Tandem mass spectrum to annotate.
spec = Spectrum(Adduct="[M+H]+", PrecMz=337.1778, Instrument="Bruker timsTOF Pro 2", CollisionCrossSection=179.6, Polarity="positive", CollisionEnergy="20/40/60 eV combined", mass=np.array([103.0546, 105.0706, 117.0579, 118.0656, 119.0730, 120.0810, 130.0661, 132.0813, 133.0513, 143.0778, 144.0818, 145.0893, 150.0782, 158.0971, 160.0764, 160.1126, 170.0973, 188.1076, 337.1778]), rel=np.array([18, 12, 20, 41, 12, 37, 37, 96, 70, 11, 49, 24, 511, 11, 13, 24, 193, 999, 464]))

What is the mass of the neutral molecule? 336.1699. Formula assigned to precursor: C18H21N6O+. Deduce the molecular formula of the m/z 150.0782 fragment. C6H8N5+. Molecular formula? C18H20N6O. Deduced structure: CC(Nc1ncnc2c1cnn2C)c1cccc(N2CCCC2=O)c1.
